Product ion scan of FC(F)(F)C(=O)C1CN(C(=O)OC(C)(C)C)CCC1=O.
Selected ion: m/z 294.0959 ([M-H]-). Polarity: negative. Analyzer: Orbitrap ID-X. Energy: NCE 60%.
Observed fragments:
ProductMz        RA annotation
  41.9980        93      CNO-
  56.0499         3    C3H6N-
  57.0340         4    C3H5O-
  68.9951        57      CF3-
 102.9996         4   C4HF2O-
 111.0057        13    C6HF2-
 123.0055       100    C7HF2-
 124.0396        17
 159.0315        20
 165.0158         5
 192.0034         4
 192.0255         3
 194.0421        11
